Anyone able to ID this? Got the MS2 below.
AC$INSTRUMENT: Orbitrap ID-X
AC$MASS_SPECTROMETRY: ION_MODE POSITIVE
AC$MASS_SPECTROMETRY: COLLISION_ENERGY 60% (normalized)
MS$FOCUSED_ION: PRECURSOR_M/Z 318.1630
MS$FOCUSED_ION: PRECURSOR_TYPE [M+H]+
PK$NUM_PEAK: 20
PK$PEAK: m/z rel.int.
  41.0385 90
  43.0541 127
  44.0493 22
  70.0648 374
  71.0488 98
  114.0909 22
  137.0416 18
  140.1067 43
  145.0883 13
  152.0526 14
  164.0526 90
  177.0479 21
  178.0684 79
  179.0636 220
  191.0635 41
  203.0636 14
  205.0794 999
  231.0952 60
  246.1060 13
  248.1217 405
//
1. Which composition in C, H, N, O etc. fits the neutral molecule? C17H23N3OS
2. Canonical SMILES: CCCC(=O)N1CCN(c2nc3cc(C)cc(C)c3s2)CC1
